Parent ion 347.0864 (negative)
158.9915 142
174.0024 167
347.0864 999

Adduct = [M-H]-
Formula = C17H17FN2O3S
Precursor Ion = C17H16FN2O3S-
Smiles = O=C1CCC(NS(=O)(=O)c2ccc(F)cc2)C(c2ccccc2)N1
Name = rac-4-fluoro-N-[(2R,3S)-6-oxo-2-phenylpiperidin-3-yl]benzene-1-sulfonamide
Instrument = Orbitrap ID-X
Collision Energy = NCE 20
